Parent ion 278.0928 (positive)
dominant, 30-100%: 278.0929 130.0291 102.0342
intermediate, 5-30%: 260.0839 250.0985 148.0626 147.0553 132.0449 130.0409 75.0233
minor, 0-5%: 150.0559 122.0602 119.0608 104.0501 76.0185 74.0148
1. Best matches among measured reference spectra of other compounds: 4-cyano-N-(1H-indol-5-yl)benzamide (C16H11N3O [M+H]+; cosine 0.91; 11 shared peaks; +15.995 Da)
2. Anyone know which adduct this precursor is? [M+H]+
3. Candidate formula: C16H11N3O2
4. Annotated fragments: 250.0985 C15H12N3O+; 132.0449 C8H6NO+; 130.0291 C8H4NO+; 102.0342 C7H4N+; 75.0233 C6H3+
5. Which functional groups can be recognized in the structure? amide; lactam; nitrile; benzene ring
6. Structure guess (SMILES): c1(C(=O)Nc2ccc3c(c2)CC(=O)N3)ccc(C#N)cc1
7. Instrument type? Bruker timsTOF Pro 2
8. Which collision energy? 20/40/60 eV combined
9. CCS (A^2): 172.2
